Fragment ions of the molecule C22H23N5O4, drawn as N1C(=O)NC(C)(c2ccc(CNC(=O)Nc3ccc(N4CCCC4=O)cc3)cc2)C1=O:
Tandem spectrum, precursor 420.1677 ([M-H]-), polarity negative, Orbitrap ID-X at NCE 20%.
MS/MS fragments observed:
abundant: 420.169 [C22H22N5O4-]
less abundant: 244.072 [C12H10N3O3-],175.088 [C10H11N2O-],41.998 [CNO-]
